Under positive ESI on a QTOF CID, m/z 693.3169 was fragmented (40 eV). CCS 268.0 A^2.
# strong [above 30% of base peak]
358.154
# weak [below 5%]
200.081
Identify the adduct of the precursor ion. [2M+Na]+. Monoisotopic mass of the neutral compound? 335.1634. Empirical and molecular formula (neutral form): C20H21N3O2. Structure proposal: N#CCCCOc1cccnc1NC(=O)Cc1ccc2c(c1)CCC2. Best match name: N-[3-(3-cyanopropoxy)pyridin-2-yl]-2-(2,3-dihydro-1H-inden-5-yl)acetamide.
